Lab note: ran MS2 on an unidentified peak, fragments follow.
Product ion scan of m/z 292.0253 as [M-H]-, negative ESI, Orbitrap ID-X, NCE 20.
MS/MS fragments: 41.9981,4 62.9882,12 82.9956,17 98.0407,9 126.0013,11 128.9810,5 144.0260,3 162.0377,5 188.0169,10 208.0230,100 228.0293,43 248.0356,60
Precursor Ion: C11H9F3NO3S-
Fragments: 248.0356 C10H9F3NOS-; 228.0293 C10H8F2NOS-; 208.0230 C7H5F3NO3-; 188.0169 C7H4F2NO3-; 162.0377 C6H6F2NO2-; 82.9956 C4H3S-; 41.9981 CNO-
Diagnostic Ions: 41.9981 = cyanate
Formula: C11H10F3NO3S
Groups: carboxylic acid; amide; pyrrolidine; thiophene; trifluoromethyl
Smiles: O=C(c1cccs1)N1CCC(C(=O)O)(C(F)(F)F)C1
